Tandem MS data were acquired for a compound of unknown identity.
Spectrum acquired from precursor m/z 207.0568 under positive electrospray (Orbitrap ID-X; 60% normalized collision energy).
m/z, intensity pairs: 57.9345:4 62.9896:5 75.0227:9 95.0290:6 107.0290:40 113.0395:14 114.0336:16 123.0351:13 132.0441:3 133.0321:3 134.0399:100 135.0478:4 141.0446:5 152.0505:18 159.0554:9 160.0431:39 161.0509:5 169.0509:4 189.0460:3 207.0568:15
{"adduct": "[M+H]+", "fragments": "189.0460 C10H6FN2O+; 161.0509 C9H6FN2+; 160.0431 C9H5FN2+; 159.0554 C9H7N2O+; 141.0446 C9H5N2+; 95.0290 C6H4F+; 75.0227 C6H3+", "formula": "C10H7FN2O2", "groups": "carboxylic acid, benzene ring, pyrazole, aryl fluoride", "smiles": "O=C(O)c1ccn(-c2ccc(F)cc2)n1"}
